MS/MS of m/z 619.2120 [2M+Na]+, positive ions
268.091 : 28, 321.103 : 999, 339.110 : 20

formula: C17H15FN2O2
instrument: Bruker timsTOF Pro 2
collision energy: 40 eV
ccs: 233.2
